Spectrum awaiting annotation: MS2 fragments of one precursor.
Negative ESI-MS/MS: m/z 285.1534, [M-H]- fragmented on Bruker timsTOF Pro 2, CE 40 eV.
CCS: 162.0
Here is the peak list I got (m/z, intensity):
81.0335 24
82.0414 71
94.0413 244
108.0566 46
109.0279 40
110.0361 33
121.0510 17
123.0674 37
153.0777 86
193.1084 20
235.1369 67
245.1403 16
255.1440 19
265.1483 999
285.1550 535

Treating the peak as [M-H]- leaves a neutral of 285.1534 + 1.0073 = 286.1607 Da.
Neutral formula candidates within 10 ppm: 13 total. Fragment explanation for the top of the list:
C13H20F2N4O +0.6 ppm, 99%
C16H19FN4 +4.5 ppm, 88%
C12H24F2O5 +5.2 ppm, 72%
C13H23FN4S -7.2 ppm, 88%
For C13H20F2N4O, m/z 153.0777 corresponds to C6H9N4O-; C16H19FN4 offers no such fragment.
C13H20F2N4O (+0.6 ppm, RDBE 5) gives the best fit to the product ions.
Fragment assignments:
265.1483 C13H18FN4O-, loss of hydrogen fluoride (FH)
235.1369 C12H16FN4-, loss of CH3FO
153.0777 C6H9N4O-, loss of C7H10F2
109.0279 C4H3N3O-, loss of C9H16F2N
108.0566 C5H6N3-, loss of C8H13F2NO
94.0413 C4H4N3-, loss of C9H15F2NO
82.0414 C3H4N3-, loss of C10H15F2NO
Matched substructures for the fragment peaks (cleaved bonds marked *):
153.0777 *N1CCOCC1c1nc[nH]n1
109.0279 *OCC(*)c1nc[nH]n1
94.0413 *CC(*)c1nc[nH]n1
82.0414 *C(*)c1nc[nH]n1
The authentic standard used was 4-[(4,4-difluorocyclohexyl)methyl]-3-(1H-1,2,4-triazol-3-yl)morpholine, C13H20F2N4O, SMILES [nH]1cnc(C2COCCN2CC2CCC(F)(F)CC2)n1.
